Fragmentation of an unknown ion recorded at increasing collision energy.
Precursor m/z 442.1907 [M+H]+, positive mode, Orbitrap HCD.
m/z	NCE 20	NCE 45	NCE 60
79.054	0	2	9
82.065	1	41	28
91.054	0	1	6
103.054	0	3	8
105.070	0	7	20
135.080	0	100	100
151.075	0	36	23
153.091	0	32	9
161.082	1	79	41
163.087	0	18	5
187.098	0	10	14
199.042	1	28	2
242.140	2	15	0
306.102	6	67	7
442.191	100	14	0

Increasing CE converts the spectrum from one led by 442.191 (C22H28N5O3S+) to one led by 135.080 (C9H11O+).
What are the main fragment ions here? 242.140 C13H16N5+, 199.042 C9H11O3S+, 187.098 C10H11N4+, 161.082 C8H9N4+, 135.080 C9H11O+, 105.070 C8H9+, 82.065 C5H8N+. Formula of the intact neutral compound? C22H27N5O3S. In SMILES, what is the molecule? COc1cc(C)c(S(=O)(=O)N2CCC(c3nnc4ccc(C5CC5)nn34)CC2)cc1C.
